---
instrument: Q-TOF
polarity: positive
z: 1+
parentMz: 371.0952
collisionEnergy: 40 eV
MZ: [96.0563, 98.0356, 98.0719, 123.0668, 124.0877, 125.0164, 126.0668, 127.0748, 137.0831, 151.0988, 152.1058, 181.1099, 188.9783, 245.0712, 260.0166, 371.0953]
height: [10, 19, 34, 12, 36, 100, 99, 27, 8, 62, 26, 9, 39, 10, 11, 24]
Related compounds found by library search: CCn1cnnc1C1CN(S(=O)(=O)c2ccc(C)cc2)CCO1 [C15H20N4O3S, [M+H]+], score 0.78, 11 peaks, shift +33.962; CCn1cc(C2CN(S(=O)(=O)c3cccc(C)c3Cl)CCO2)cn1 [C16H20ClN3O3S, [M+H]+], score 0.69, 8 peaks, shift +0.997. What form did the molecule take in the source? [M+H]+. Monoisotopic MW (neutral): 370.0866. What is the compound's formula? C15H19ClN4O3S. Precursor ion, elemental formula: C15H20ClN4O3S+. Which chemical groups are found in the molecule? sulfonamide; benzene ring; morpholine; aryl chloride. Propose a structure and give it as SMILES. CCn1cnnc1C1CN(S(=O)(=O)c2c(C)cccc2Cl)CCO1. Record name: 4-(2-chloro-6-methylbenzenesulfonyl)-2-(4-ethyl-4H-1,2,4-triazol-3-yl)morpholine.
